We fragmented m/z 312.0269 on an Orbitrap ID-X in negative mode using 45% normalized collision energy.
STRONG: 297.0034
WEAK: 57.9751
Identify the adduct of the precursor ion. [M-H]-
Provide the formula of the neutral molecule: C15H11N3OS2
What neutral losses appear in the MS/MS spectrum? CH3 (a methyl radical) to 297.0034
Classification: Organoheterocyclic compounds > Benzothiazoles
Groups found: methoxy, benzene ring, thiazole
Deduced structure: COc1ccc2nc(Nc3nc4ccccc4s3)sc2c1
